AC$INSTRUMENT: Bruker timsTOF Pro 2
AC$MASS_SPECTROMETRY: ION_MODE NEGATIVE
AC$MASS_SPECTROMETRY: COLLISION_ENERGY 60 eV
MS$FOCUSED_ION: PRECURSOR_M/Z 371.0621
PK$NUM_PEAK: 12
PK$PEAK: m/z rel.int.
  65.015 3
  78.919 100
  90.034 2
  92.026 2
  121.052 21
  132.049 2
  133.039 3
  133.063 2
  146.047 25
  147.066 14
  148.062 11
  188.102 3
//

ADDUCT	[M-H]-
FORMULA	C16H17BrN6
PRECURSOR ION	C16H16BrN6-
DIAGNOSTIC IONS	78.919 = bromide
SMILES	Cn1ncc2c(NC3CCN(c4ccccc4Br)C3)ncnc21
